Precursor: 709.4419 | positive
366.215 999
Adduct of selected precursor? [2M+Na]+
Monoisotopic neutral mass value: 343.2260
Formula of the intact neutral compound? C20H29N3O2
Exercise: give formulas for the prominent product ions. 366.215 C20H29N3NaO2+
Sum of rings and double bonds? 8
Which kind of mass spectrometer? Bruker timsTOF Pro 2
CE: 40 eV
Collision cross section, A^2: 284.4
